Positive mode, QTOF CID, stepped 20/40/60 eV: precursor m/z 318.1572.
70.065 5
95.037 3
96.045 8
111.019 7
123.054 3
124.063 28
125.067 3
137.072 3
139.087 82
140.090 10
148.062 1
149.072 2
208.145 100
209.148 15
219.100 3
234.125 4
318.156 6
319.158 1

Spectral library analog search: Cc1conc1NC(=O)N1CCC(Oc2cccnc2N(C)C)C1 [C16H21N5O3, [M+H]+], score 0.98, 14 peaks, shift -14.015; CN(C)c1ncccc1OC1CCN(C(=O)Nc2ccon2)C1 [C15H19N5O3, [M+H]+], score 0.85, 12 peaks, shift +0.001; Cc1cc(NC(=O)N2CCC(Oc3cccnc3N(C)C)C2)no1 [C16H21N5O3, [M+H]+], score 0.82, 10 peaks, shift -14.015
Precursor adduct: [M+K]+
Formula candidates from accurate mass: C15H25N3O2 (-2.3 ppm), C12H26FN3O3 (-6.4 ppm), C13H24F3N3 (+6.5 ppm); 9 CHNOPSFCl formulas within 10 ppm
Elemental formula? C15H25N3O2
Precursor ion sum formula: C15H25KN3O2+
Annotate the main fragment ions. 208.145 C11H18N3O+, 139.087 C7H11N2O+, 124.063 C6H8N2O+, 96.045 C5H6NO+, 70.065 C4H8N+
IHD? 5
Best-matching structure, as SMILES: C1CCC2(CCOCC2)CN1CC(O)Cn1cccn1
Name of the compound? 1-{9-oxa-2-azaspiro[5.5]undecan-2-yl}-3-(1H-pyrazol-1-yl)propan-2-ol
